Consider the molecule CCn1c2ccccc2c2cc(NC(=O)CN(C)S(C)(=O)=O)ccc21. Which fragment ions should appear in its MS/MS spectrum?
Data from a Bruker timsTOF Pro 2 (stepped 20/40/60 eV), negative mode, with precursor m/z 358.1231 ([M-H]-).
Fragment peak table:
Dominant (>30%): [207.057 [C13H7N2O-],280.146 [C17H18N3O-],358.124 [C18H20N3O3S-]]
Intermediate (5-30%): [78.986 [CH3O2S-],148.008 [C4H6NO3S-],180.070,209.108 [C14H13N2-]]
CCS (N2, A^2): 192.4
